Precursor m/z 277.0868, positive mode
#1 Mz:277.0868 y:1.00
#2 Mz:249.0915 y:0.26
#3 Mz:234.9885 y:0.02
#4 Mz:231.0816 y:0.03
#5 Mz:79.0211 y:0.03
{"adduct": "[M+H]+", "candidate_formulas": "C7H15ClF2N4O3 (-2.0 ppm), C9H14FN4O3P (+2.8 ppm), C18H12O3 (+3.2 ppm), C10H13F5O3 (+3.8 ppm), C16H14F2S (+4.0 ppm); 18 CHNOPSFCl formulas within 5 ppm", "formula": "C18H12O3", "groups": "ketone, benzene ring, furan", "smiles": "Cc1coc2c1C(=O)C(=O)c1c-2ccc2c(C)cccc12", "name": "Tanshinone I", "instrument": "Orbitrap ID-X", "collision_energy": "NCE 20"}
